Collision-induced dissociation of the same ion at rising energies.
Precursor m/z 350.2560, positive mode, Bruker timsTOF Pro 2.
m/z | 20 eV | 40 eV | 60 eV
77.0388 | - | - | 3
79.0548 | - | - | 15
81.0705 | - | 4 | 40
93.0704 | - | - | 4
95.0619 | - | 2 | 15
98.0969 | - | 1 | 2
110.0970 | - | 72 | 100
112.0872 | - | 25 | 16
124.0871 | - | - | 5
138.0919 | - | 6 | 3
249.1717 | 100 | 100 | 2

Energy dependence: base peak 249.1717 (C13H21N4O+) at low CE -> 110.0970 (C7H12N+) at high CE.
Which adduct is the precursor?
[M+H]+
Top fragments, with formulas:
249.1717 C13H21N4O+; 112.0872 C5H10N3+; 110.0970 C7H12N+; 95.0619 C5H7N2+; 81.0705 C6H9+; 79.0548 C6H7+
Determine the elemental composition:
C18H31N5O2
Which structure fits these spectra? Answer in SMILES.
CCN(CC)C(=O)C1(NCC(=O)Nc2c(C)n[nH]c2C)CCCCC1
Exam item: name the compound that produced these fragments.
1-({[(3,5-dimethyl-1H-pyrazol-4-yl)carbamoyl]methyl}amino)-N,N-diethylcyclohexane-1-carboxamide
